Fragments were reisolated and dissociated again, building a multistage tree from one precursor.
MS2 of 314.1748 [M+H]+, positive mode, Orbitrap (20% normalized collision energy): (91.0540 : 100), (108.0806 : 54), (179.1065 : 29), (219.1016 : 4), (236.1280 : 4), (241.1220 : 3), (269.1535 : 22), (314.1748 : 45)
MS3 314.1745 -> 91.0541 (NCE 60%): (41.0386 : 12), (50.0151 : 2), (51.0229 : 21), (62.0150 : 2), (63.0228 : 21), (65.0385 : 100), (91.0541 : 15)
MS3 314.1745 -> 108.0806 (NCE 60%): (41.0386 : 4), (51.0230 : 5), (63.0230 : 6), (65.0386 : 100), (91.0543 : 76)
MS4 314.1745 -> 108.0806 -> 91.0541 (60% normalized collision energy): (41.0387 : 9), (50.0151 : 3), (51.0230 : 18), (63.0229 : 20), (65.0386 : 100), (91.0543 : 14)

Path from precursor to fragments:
C19H24NO3+ -(C12H17NO3)-> C7H7+
C19H24NO3+ -(C12H14O3)-> C7H10N+ -(H3N)-> C7H7+
Formula	C19H23NO3
Smiles	CCOc1ccc(CC(=O)NCc2ccccc2)cc1OCC
